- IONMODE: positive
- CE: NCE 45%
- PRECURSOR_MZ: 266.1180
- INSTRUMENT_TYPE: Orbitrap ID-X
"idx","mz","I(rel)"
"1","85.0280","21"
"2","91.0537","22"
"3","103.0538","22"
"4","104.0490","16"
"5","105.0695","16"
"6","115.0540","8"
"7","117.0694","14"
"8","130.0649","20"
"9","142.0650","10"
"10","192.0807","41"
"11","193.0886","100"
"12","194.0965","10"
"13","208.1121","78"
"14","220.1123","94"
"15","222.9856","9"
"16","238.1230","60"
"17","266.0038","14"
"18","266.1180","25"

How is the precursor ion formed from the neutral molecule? [M+H]+. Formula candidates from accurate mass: C10H15N7S (-0.9 ppm), C8H17FN5O2P (+1.3 ppm), C17H15NO2 (+1.7 ppm), C9H16F5NO2 (+2.3 ppm); 11 CHNOPSFCl formulas within 5 ppm. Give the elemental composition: C17H15NO2. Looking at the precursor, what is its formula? C17H16NO2+. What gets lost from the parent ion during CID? CO (carbon monoxide) to 238.1230; CH2O2 (formic acid (or H2O + CO)) to 220.1123. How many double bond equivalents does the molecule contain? 11. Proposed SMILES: O=C1CC(N=C(c2ccccc2)c2ccccc2)CO1.
